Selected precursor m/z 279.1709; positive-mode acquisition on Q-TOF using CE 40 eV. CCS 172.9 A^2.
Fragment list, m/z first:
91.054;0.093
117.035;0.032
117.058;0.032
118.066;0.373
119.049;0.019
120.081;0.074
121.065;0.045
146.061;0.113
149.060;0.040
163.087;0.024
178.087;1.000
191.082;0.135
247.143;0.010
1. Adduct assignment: [M+H]+
2. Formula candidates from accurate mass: C15H22N2O3 (+2.1 ppm), C13H24F2N2S (+2.9 ppm), C9H23N6O2P (+5.8 ppm), C15H25ClF2 (+8.4 ppm); 12 CHNOPSFCl formulas within 10 ppm
3. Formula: C15H22N2O3
4. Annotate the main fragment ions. 191.082 C10H11N2O2+, 178.087 C10H12NO2+, 118.066 C8H8N+
5. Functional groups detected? ester, amide, methoxy, aniline nitrogen, benzene ring
6. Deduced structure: COC(=O)c1ccc(C)c(NCC(=O)NC(C)(C)C)c1
